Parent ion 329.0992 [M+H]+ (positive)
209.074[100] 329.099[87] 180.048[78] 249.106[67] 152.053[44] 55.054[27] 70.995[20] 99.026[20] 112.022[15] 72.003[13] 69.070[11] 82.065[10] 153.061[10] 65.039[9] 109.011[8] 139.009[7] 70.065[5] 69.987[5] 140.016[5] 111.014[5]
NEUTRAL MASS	328.0915
FORMULA	C14H20N2O3S2
FRAGMENTS	249.106 C13H17N2OS+; 209.074 C10H13N2OS+; 180.048 C9H10NOS+
SMILES	Cc1nc(CC2CC2)sc1C(=O)N1CCC(S(C)(=O)=O)C1
NAME	2-(cyclopropylmethyl)-5-(3-methanesulfonylpyrrolidine-1-carbonyl)-4-methyl-1,3-thiazole
INSTRUMENT	Orbitrap ID-X, MSn scans merged into one pseudo-MS2
COLLISION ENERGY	NCE 20/40/45/60 merged
